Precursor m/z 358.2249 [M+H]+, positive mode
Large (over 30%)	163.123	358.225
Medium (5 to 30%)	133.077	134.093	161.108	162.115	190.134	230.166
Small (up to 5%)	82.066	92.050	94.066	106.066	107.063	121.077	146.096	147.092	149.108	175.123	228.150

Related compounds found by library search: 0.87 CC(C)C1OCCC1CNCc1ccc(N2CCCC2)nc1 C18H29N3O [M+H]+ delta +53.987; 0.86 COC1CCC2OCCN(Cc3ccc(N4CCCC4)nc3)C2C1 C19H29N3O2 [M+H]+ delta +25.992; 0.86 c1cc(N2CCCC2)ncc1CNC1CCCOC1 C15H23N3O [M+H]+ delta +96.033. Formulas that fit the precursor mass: C19H27N5O2 (+3.2 ppm), C16H31ClF3N3 (+4.9 ppm), C16H33F2NO3S (+7.6 ppm), C24H27N3 (-8.0 ppm); 28 CHNOPSFCl formulas within 10 ppm. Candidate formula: C19H27N5O2. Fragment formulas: 163.123 C10H15N2+; 162.115 C10H14N2+; 161.108 C10H13N2+. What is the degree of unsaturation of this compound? 9. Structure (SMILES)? CCn1cc(OC2CN(Cc3ccc(N4CCCC4)nc3)CC2O)cn1. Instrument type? Bruker timsTOF Pro 2. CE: stepped 20/40/60 eV. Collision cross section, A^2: 187.0.
